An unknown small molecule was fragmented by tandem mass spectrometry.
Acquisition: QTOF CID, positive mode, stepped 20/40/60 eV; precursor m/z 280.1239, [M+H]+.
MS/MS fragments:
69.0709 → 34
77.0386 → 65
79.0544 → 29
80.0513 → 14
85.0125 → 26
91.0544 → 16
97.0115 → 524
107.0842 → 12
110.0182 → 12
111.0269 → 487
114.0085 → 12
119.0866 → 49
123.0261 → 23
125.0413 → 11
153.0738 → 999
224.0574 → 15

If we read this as [M+H]+, the neutral should be 280.1239 - 1.0073 = 279.1166 Da.
Mass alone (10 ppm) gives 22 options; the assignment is C12H17N5OS, error +4.5 ppm, RDBE 7.
Going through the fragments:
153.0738 C9H13S+, loss of C3H5N5O
97.0115 C5H5S+, loss of C7H13N5O
69.0709 C5H9+, loss of C7H9N5OS
Fragment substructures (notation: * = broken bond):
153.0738 *C(c1cccs1)C(C)(C)C
97.0115 *C(*)c1cccs1
69.0709 *C(*)C(C)(C)C
Conclusion: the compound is CC(C)(C)C(NC(=O)Cn1cnnn1)c1cccs1, formula C12H17N5OS.
